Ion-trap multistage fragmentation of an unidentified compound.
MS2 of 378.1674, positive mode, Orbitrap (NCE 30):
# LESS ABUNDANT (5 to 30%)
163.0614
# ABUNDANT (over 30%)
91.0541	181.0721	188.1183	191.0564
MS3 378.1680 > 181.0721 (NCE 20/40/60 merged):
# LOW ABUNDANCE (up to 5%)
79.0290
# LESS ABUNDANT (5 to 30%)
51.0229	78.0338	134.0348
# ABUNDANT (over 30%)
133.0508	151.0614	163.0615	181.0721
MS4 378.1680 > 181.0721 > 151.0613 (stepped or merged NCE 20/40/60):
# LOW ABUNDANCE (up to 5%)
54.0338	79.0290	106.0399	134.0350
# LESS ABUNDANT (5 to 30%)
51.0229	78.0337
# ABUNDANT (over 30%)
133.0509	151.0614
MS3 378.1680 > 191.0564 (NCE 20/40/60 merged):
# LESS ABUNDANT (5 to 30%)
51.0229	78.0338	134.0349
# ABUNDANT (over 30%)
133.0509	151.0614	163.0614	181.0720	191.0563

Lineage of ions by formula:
C19H20N7O2+ -(C11H13N3)-> C8H7N4O2+
{"adduct": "[M+H]+", "formula": "C19H19N7O2", "smiles": "Cc1cc(NC(=O)Cn2cnc3c(cnn3C)c2=O)n(Cc2ccccc2)n1"}
